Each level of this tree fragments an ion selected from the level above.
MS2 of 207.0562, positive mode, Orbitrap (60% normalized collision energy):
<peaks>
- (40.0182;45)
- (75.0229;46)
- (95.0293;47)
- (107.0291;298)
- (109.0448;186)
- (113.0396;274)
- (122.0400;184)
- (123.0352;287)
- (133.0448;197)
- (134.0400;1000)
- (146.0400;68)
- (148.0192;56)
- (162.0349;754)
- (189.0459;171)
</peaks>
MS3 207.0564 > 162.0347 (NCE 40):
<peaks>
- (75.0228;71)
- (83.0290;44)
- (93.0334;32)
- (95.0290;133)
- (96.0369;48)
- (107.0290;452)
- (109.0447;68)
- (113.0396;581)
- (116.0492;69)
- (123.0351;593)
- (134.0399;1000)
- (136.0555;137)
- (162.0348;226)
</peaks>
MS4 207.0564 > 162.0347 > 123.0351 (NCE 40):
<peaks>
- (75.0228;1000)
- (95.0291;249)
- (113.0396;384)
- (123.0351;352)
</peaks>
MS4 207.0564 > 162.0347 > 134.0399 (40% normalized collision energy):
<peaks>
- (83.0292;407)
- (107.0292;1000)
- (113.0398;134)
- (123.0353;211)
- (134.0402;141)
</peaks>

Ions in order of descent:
C10H8FN2O2+ -(CH3NO)-> C9H5FNO+ -(CO)-> C8H5FN+
What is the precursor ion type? [M+H]+. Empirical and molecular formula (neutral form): C10H7FN2O2. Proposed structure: O=C(O)c1cn[nH]c1-c1ccc(F)cc1.
